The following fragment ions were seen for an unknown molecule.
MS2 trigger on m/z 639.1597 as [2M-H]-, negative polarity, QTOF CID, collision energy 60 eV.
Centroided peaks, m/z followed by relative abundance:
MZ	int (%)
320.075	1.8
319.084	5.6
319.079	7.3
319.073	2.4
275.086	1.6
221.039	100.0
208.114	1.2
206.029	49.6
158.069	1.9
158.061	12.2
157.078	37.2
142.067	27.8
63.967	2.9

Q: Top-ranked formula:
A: C15H16N2O4S
Q: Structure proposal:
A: Cc1ccc2cccc(S(=O)(=O)NC3CC(C(=O)O)C3)c2n1
Q: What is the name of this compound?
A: 3-(2-methylquinoline-8-sulfonamido)cyclobutane-1-carboxylic acid
